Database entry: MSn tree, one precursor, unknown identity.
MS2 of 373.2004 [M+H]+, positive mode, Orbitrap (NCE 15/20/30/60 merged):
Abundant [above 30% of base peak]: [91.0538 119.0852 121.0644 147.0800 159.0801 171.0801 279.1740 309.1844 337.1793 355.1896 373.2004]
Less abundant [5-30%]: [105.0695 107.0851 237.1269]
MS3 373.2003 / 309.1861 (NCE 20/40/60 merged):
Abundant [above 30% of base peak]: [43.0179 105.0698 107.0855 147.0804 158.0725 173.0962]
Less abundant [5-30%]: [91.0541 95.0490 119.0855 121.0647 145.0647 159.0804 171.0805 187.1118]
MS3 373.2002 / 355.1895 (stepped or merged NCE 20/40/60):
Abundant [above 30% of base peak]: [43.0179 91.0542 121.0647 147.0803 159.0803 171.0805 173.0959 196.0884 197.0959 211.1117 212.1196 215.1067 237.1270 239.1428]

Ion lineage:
C22H29O5+, minus CH4O3 gives C21H25O2+
C22H29O5+, minus H2O gives C22H27O4+
So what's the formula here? C22H28O5
Into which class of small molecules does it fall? Lipids and lipid-like molecules > Steroids and steroid derivatives > Hydroxysteroids
Elucidated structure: C1(=O)C=CC2(C)C(=C1)CCC1C2C(=O)CC2(C)C1CC(C)C2(O)C(=O)CO
Which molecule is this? meprednisone
